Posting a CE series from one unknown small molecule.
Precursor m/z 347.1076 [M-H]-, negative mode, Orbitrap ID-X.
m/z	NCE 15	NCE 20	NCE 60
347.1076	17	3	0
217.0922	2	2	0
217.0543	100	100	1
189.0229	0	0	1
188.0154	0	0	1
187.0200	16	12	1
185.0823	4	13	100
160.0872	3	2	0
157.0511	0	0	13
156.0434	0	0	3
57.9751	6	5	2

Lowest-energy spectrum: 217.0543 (C10H9N4S-) on top. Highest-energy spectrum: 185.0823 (C10H9N4-) on top.
{"fragments": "217.0543 C10H9N4S-, 187.0200 C9H5N3S-, 185.0823 C10H9N4-, 157.0511 C8H5N4-", "formula": "C18H16N6S", "smiles": "CCn1c2ccccc2n2c(SCc3nc4ccccc4[nH]3)nnc12"}
